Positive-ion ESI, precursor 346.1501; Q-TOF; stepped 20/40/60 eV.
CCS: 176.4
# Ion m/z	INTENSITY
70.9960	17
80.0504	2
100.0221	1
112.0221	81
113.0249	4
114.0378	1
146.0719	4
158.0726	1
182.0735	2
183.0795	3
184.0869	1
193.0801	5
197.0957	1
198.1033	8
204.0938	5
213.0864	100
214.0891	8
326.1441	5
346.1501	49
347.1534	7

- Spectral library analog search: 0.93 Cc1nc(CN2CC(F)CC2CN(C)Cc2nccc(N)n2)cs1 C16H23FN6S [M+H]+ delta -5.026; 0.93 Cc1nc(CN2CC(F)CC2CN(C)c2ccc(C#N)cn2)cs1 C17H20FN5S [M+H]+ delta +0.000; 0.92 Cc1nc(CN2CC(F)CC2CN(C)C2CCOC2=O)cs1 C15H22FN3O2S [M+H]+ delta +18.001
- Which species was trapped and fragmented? [M+H]+
- Chemical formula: C17H20FN5S
- What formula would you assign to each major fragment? 213.0864 C10H14FN2S+; 198.1033 C12H12N3+; 112.0221 C5H6NS+
- Annotation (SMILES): Cc1nc(CN2CC(F)CC2CN(C)c2ncccc2C#N)cs1
